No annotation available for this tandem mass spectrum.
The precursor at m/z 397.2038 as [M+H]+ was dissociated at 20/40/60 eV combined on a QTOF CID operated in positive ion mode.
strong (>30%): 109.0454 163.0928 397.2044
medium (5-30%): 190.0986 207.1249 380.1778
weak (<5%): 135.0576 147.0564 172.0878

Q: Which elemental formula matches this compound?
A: C22H25FN4O2
Q: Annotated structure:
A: c1cc(F)ccc1C1(C(=O)N2CCN(c3ncccc3C(N)=O)CC2)CCCC1
Q: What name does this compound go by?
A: 2-{4-[1-(4-fluorophenyl)cyclopentanecarbonyl]piperazin-1-yl}pyridine-3-carboxamide
